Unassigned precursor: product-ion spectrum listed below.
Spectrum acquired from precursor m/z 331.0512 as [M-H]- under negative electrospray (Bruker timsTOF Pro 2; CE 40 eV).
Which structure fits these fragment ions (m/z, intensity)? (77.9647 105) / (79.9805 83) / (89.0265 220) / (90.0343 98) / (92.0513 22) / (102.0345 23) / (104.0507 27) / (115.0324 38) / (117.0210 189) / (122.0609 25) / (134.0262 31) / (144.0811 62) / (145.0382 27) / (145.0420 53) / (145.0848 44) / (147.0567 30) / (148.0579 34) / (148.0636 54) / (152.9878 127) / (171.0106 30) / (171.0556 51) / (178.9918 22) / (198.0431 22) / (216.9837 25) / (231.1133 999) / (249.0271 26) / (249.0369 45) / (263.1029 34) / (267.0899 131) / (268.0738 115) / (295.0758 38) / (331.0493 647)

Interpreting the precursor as [M-H]- gives M = 331.0512 + 1.0073, i.e. 332.0585 Da.
Searched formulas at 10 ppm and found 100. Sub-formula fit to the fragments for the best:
C8H18Cl2N6O2S -1.3 ppm, 72%
C14H12N4O4S +1.7 ppm, 61%
C11H13FN4O5S -1.8 ppm, 62%
C11H16ClF3N2O2S +3.5 ppm, 94%
C13H17ClN2O4S -3.9 ppm, 96%
Fragment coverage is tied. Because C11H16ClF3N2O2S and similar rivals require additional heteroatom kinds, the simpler C13H17ClN2O4S is chosen (-3.9 ppm; RDBE 6).
Here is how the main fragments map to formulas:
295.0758 C13H15N2O4S-, loss of hydrogen chloride (ClH)
90.0343 C6H4N-, loss of C7H12ClNO4S
79.9805 H2NO2S-, loss of C13H14ClNO2
77.9647 NO2S-, loss of C13H16ClNO2
Pieces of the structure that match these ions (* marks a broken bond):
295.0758 *c1cc(S(N)(=O)=O)ccc1C(=O)N(C)CC1CCCO1
79.9805 *S(N)(=O)=O
77.9647 *S(N)(=O)=O
On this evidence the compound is 2-chloro-N-methyl-N-[(oxolan-2-yl)methyl]-4-sulfamoylbenzamide (C13H17ClN2O4S), SMILES CN(CC1CCCO1)C(=O)c1ccc(S(N)(=O)=O)cc1Cl.
